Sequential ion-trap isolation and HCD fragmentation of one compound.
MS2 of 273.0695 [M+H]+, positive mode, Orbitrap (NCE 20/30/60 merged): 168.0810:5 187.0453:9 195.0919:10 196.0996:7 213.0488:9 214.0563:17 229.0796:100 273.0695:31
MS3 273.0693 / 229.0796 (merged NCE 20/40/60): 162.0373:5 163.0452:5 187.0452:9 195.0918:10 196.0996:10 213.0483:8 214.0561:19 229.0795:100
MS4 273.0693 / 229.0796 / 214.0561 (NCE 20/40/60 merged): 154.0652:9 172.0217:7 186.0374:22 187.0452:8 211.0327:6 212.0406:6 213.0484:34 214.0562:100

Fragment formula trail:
C14H13N2O2S+, minus CO2 gives C13H13N2S+, minus CH3 gives C12H10N2S+
formula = C14H12N2O2S
smiles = c1(C)cc(C)c2c(-n3cccc3)c(C(=O)O)sc2n1
